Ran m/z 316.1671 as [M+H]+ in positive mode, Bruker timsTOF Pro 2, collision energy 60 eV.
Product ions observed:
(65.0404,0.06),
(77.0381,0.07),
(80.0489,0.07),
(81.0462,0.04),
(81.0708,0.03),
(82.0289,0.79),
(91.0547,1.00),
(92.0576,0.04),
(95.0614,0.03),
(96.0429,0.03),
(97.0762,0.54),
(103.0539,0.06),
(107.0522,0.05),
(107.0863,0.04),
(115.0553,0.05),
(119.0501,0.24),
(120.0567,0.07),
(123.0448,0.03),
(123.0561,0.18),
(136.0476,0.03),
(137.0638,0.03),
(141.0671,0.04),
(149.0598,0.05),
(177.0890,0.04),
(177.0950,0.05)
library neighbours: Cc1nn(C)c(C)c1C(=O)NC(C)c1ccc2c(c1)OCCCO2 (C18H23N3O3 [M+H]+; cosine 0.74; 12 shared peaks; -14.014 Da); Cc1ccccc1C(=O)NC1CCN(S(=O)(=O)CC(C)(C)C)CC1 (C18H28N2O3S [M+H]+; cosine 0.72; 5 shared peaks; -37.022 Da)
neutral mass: 315.1583
candidate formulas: C16H26ClNO3 (-0.9 ppm), C17H21N3O3 (+4.9 ppm), C10H18FN9O2 (+9.8 ppm); 33 CHNOPSFCl formulas within 10 ppm
formula: C17H21N3O3
fragments: 123.0561 C6H7N2O+, 119.0501 C8H7O+, 103.0539 C8H7+, 97.0762 C5H9N2+, 91.0547 C7H7+, 80.0489 C5H6N+, 77.0381 C6H5+, 65.0404 C5H5+
diagnostic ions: 91.0547 = benzyl/tropylium; 77.0381 = phenyl
smiles: Cc1c(C(=O)NC(C)c2ccc3c(c2)OCCCO3)cnn1C
